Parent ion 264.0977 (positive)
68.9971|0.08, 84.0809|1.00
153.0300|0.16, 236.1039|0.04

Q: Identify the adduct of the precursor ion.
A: [M+H-H2O]+
Q: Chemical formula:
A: C12H15N3O5
Q: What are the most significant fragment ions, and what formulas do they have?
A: 153.0300 C6H5N2O3+; 84.0809 C5H10N+; 68.9971 C3HO2+
Q: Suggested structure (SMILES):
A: CC(C(=O)O)N(C(=O)c1c[nH]c(=O)n(C)c1=O)C1CC1
Q: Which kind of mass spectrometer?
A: Bruker timsTOF Pro 2
Q: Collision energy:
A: 20/40/60 eV combined
Q: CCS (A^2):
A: 154.0
